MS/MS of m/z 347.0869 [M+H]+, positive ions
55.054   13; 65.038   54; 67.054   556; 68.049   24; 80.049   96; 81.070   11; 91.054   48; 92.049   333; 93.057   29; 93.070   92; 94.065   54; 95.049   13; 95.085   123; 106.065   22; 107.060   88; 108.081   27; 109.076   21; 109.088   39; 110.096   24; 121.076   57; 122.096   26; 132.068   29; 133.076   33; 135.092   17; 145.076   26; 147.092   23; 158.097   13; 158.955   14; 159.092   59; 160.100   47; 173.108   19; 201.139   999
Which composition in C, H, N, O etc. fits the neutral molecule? C16H19BrN4
double_bond_equivalents: 9
Structure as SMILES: Brc1cnn(C2CC3CCC(C2)N3Cc2ccncc2)c1
Which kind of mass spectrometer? Orbitrap ID-X
Collision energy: 60% (normalized)
